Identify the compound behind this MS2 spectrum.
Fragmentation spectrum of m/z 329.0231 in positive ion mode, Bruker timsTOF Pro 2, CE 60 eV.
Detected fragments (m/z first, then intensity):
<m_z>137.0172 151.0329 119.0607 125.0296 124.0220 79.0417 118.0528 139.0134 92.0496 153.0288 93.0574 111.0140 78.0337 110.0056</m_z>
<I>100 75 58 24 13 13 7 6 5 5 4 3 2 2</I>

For [M+H]+ the neutral molecule weighs 329.0231 - 1.0073 = 328.0158.
111 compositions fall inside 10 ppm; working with C13H10F2N2O2S2 (+2.0 ppm; RDBE 9).
Key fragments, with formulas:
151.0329 C7H7N2S+, loss of C6H4F2O2S
137.0172 C6H5N2S+, loss of C7H6F2O2S
125.0296 C6H7NS+, loss of C7H4F2NO2S
124.0220 C6H6NS+, loss of C7H5F2NO2S
119.0607 C7H7N2+, loss of C6H4F2O2S2
118.0528 C7H6N2+, loss of C6H5F2O2S2
79.0417 C5H5N+, loss of C8H6F2NO2S2
Substructures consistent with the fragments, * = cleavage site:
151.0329 *N1CCSc2ccncc21
125.0296 *CSc1ccncc1*
124.0220 *CSc1ccncc1*
79.0417 *c1ccncc1*
These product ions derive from O=S(=O)(c1cc(F)ccc1F)N1CCSc2ccncc21, molecular formula C13H10F2N2O2S2.
